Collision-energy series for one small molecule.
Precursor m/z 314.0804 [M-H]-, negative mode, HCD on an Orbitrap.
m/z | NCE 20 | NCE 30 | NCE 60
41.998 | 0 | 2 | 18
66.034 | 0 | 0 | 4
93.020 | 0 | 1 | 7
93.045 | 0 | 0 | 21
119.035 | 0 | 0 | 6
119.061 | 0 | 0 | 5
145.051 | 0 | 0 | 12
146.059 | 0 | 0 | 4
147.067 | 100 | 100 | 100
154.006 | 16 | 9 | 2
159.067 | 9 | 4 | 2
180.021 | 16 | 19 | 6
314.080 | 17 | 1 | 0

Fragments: 180.021 C9H7ClNO-; 154.006 C7H5ClNO-; 147.067 C7H7N4-; 145.051 C7H5N4-; 41.998 CNO-
Formula: C15H14ClN5O
Smiles: c1(Cl)cccc(C(=O)NCCCc2cnc3ncnn3c2)c1
